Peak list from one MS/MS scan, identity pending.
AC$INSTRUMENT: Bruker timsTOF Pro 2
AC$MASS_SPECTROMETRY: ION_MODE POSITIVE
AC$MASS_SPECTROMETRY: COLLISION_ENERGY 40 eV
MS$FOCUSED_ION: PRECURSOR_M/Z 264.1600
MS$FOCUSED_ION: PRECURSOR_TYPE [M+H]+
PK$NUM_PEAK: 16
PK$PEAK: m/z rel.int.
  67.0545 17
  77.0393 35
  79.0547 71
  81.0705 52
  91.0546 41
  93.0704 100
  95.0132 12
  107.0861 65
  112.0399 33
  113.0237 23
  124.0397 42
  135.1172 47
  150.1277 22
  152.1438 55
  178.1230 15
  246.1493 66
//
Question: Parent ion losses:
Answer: H2O (water) to 246.1493
Question: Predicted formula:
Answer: C15H21NO3
Question: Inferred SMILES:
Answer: O=C(O)C1CC1C(=O)N1CCCC2(CC=CCC2)C1
